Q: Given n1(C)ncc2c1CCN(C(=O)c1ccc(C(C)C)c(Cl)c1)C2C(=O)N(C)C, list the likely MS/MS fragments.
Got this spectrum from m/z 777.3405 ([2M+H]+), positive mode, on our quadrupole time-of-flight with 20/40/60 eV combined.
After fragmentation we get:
- major: 181.0419 [C10H10ClO+], 316.1214 [C17H19ClN3O+], 344.1161 [C18H19ClN3O2+], 389.1742 [C20H26ClN4O2+]
- minor: 164.1191 [C9H14N3+]
